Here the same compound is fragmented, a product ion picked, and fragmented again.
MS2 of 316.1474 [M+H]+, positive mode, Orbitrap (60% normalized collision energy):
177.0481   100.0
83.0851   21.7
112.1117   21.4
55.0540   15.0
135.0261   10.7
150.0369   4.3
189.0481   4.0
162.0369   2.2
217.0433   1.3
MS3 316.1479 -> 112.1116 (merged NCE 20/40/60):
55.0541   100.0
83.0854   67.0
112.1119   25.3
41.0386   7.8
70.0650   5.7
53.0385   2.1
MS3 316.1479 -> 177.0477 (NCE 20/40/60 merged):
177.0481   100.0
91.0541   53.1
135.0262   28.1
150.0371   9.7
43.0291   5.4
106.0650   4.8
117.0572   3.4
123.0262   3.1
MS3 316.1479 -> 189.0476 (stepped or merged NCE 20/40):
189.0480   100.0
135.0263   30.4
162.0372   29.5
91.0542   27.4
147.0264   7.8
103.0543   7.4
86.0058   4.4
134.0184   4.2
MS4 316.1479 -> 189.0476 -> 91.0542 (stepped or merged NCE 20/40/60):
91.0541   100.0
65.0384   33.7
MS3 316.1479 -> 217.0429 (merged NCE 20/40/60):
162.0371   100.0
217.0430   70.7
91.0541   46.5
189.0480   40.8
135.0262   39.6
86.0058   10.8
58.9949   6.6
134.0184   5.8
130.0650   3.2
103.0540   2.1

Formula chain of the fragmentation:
C17H22N3OS+ -(C10H8N2OS)-> C7H14N+
C17H22N3OS+ -(C8H13NO)-> C9H9N2S+
C17H22N3OS+ -(C7H13NO)-> C10H9N2S+
C17H22N3OS+ -(C6H13N)-> C11H9N2OS+
- Which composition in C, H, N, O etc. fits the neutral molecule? C17H21N3OS
- What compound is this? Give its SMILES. O=C(CNC1CCCCC1)Nc1nc(-c2ccccc2)cs1
